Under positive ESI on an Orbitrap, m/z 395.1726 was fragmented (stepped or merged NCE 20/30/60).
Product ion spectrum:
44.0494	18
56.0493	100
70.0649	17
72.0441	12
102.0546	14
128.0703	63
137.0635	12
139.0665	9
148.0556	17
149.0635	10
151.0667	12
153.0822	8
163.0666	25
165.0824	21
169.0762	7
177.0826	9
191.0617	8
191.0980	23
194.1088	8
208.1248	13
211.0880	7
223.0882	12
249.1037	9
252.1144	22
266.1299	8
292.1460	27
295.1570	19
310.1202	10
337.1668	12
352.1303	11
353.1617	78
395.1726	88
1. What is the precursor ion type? [M+H]+
2. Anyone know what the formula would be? C18H23FN4O5
3. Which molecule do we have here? Eperezolid
4. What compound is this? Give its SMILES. CC(=O)NCC1CN(c2ccc(N3CCN(C(=O)CO)CC3)c(F)c2)C(=O)O1
